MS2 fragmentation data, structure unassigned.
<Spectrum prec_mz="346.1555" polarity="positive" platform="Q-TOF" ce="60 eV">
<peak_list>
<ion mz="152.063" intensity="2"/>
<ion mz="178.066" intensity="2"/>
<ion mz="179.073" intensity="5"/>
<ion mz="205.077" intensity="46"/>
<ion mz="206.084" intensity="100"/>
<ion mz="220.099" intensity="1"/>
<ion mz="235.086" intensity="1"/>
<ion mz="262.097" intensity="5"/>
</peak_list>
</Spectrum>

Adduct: [M+H]+
Neutral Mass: 345.1477
Precursor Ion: C21H20N3O2+
Fragments: 262.097 C16H12N3O+, 206.084 C14H10N2+, 205.077 C14H9N2+
Formula: C21H19N3O2
Rdbe: 14
Groups: amide; alcohol; benzene ring; pyridine
Smiles: O=C(c1cc(-c2ccncc2)nc2ccccc12)N1CC(O)(C2CC2)C1
